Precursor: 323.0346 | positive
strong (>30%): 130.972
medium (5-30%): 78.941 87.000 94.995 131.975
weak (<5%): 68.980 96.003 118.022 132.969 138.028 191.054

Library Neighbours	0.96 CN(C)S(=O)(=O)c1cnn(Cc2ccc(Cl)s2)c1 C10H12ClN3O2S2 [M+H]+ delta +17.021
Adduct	[M+H]+
Formula	C11H10ClF3N4S
Precursor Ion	C11H11ClF3N4S+
Smiles	FC(F)(F)c1nnc2n1CCN(Cc1cc(Cl)cs1)C2
Instrument	Bruker timsTOF Pro 2
Collision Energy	60 eV
Ccs	167.5
